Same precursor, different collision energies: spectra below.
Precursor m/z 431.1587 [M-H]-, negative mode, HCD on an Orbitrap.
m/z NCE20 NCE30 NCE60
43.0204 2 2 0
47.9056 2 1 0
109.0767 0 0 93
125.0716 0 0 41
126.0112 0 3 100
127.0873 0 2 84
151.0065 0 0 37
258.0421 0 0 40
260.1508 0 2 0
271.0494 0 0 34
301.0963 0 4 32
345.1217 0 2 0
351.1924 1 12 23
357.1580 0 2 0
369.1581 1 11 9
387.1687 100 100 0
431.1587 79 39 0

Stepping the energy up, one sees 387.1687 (C19H24ClN6O-) lose its lead to 126.0112 (C6H5ClN-).
Fragments: 387.1687 C19H24ClN6O-; 369.1581 C19H22ClN6-; 351.1924 C19H23N6O-; 301.0963 C14H14ClN6-; 126.0112 C6H5ClN-
Formula: C20H25ClN6O3
Smiles: CC(C)C(CO)Nc1nc(Nc2ccc(C(=O)O)c(Cl)c2)c2ncn(C(C)C)c2n1
Name: Purvalanol B
